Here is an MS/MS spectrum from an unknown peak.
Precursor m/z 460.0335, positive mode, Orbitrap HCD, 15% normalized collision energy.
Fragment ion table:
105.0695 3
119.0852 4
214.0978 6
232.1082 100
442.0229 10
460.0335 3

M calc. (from [M+H]+): 460.0335 - 1.0073 = 459.0262 Da
The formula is C20H18BrN3O3S (+2.2 ppm, RDBE 13).
Candidate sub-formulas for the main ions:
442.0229 C20H17BrN3O2S+, loss of water (H2O)
232.1082 C12H14N3O2+, loss of C8H5BrOS
214.0978 C12H12N3O+, loss of C8H7BrO2S
105.0695 C8H9+, loss of C12H10BrN3O3S
Explained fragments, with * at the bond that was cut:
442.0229 *C(=O)c1nn(CCc2ccccc2)cc1NC(=O)CSc1ccc(Br)cc1
232.1082 *Nc1cn(CCc2ccccc2)nc1C(=O)O
105.0695 *CCc1ccccc1
Annotation: O=C(CSc1ccc(Br)cc1)Nc1cn(CCc2ccccc2)nc1C(=O)O, C20H18BrN3O3S
